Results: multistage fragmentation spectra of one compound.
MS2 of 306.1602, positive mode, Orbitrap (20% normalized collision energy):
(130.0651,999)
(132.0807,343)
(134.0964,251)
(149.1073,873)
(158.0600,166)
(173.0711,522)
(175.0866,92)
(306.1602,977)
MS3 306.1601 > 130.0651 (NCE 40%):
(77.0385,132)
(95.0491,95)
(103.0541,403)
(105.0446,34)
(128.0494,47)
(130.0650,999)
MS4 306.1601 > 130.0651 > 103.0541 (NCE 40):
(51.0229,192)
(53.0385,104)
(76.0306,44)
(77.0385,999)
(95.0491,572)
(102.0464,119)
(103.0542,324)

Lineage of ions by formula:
C19H20N3O+ -(C10H12N2O)-> C9H8N+ -(CHN)-> C8H7+
- Name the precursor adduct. [M+H]+
- Provide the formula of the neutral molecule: C19H19N3O
- Structure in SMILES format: Cc1ccc(C=NNC(=O)Cc2c[nH]c3ccccc23)c(C)c1
